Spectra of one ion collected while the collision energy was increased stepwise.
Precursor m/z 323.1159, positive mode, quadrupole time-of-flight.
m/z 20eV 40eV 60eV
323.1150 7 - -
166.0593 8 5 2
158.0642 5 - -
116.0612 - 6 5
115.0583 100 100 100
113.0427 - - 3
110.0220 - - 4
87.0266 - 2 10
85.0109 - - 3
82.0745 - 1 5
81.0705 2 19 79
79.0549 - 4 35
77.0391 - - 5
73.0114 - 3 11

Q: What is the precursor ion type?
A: [M+H]+
Q: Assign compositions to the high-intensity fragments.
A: 115.0583 C6H11S+, 81.0705 C6H9+, 73.0114 C3H5S+
Q: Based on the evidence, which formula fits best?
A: C12H17F3N4OS
Q: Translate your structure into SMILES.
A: CC1(CNC(=O)Nc2cnn(CC(F)(F)F)c2)CCCS1
